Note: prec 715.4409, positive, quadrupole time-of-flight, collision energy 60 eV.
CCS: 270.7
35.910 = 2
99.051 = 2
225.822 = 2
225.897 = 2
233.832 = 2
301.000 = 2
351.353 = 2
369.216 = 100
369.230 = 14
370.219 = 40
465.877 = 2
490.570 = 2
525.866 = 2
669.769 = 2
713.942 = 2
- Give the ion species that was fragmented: [2M+Na]+
- Which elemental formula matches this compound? C20H30N2O3
- What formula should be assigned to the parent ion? C40H60N4NaO6+
- Assigned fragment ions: 369.216 C20H30N2NaO3+
- Does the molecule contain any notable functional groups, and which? amide; alcohol; benzene ring
- Putative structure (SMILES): Cc1cc(C(=O)NCC(CO)C2CCC2)ccc1NC(=O)CC(C)C
- What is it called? N-(2-cyclobutyl-3-hydroxypropyl)-3-methyl-4-(3-methylbutanamido)benzamide
